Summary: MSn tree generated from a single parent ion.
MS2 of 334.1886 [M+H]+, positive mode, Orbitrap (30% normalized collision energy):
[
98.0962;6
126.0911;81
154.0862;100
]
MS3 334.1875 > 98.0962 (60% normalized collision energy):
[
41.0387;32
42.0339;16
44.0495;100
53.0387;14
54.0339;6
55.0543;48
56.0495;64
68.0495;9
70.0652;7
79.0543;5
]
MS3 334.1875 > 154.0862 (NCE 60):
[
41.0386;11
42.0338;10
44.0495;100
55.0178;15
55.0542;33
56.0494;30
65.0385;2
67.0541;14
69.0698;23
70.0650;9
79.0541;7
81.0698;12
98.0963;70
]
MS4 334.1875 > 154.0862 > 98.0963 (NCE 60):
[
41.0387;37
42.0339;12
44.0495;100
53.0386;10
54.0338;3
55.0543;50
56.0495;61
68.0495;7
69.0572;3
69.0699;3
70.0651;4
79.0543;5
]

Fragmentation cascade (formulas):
C16H24N5O3+ -(C10H12N4O3)-> C6H12N+
C16H24N5O3+ -(C8H12N4O)-> C8H12NO2+ -(C2O2)-> C6H12N+
Q: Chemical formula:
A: C16H23N5O3
Q: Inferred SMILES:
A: O=C(CN1CCCCCC1=O)NC1CCN(c2ncc[nH]c2=O)C1
